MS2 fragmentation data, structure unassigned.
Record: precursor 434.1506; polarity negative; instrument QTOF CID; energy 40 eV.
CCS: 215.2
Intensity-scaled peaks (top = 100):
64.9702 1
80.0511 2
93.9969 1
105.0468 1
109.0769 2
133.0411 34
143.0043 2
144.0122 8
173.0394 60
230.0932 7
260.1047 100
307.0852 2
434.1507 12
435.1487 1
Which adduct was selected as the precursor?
[M-H]-
exact_mass_neutral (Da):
435.1576
m/z 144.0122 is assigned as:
C5H6NO2S-
Q: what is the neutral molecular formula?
C19H25N5O5S
What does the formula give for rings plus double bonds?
10
Propose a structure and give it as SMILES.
O=S(=O)(NC)c1cc(C(=O)Nc2ccc(NC(=O)CN3CCOCC3)cc2)n(C)c1
